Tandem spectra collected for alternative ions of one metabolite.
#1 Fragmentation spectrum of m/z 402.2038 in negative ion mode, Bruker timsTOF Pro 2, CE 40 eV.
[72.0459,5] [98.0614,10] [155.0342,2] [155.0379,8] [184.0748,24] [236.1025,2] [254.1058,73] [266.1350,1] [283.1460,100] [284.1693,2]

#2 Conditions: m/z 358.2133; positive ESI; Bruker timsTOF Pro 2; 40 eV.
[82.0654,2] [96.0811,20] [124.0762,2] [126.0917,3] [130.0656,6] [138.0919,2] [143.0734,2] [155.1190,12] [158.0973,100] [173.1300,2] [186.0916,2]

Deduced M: 357.2056 from 402.2038 as [M+HCOO]-, 357.2060 from 358.2133 as [M+H]+.
1. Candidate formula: C20H27N3O3
2. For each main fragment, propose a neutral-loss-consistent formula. from the [M+HCOO]- precursor, 283.1460 C17H19N2O2-, 184.0748 C12H10NO-, 155.0379 C10H5NO-, 98.0614 C5H8NO-, 72.0459 C3H6NO-
3. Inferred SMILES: CCn1cc(CC(=O)N2CCCC(O)(CC(=O)NC)C2)c2ccccc21
